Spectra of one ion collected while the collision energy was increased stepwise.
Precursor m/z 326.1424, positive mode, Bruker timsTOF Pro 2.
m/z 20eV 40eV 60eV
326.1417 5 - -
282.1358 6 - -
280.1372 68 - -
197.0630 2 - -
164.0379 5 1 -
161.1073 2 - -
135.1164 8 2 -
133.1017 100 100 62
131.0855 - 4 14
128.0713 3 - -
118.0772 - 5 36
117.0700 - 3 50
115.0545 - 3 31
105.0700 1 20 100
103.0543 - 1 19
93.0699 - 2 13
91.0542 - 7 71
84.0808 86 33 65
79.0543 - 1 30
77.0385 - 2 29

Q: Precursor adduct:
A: [M+H]+
Q: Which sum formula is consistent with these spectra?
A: C16H23NO4S
Q: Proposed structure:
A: Cc1cc(C)c(C)c(S(=O)(=O)N2CCCCC2C(=O)O)c1C
